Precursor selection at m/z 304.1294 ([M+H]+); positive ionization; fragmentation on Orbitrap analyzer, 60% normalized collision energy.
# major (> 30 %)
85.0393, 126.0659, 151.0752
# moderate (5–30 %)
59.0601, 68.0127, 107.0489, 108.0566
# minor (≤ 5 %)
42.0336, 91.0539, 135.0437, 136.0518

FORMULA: C15H17N3O4
SMILES: COc1cc(NC(=O)Cc2ccc(OC)c(OC)c2)ncn1
